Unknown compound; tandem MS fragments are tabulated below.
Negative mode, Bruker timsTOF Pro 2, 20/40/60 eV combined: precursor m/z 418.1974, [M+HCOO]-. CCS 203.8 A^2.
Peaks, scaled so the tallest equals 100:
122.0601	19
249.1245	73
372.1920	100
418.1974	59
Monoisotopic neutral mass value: 373.2002. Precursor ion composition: C21H28N3O6-. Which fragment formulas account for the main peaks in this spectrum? 372.1920 C20H26N3O4-, 249.1245 C13H17N2O3-, 122.0601 C7H8NO-. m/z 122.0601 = C7H8NO-. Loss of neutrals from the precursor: CH2O2 (formic acid from the adduct) to 372.1920. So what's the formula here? C20H27N3O4. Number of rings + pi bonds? 9. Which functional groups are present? lactam, urea, benzene ring. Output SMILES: CC(C)(CNC(=O)NC1CC(=O)N(C2CC2)C1)c1ccc2c(c1)OCCO2.
